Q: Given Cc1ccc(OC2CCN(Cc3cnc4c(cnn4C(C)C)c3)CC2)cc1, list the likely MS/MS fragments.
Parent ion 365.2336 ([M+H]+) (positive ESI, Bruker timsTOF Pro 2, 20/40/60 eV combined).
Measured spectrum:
**intense, > 30 %** 174.104 [C10H12N3+] 132.056 [C7H6N3+]
**moderate, 5–30 %** 365.235 [C22H29N4O+]
**faint, ≤ 5 %** 105.045
